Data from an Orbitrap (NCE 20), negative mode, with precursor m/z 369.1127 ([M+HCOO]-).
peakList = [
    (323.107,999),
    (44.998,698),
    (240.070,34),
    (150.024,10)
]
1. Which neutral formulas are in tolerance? C15H20N2O4S (+0.4 ppm), C15H17F5O2 (-1.2 ppm), C10H18ClF5N4 (+1.5 ppm), C16H16N6S (-3.8 ppm); 30 CHNOPSFCl formulas within 5 ppm
2. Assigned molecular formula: C15H20N2O4S
3. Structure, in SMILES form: Cc1ccc(S(=O)(=O)N2CCOCC2)cc1C(=O)NC1CC1
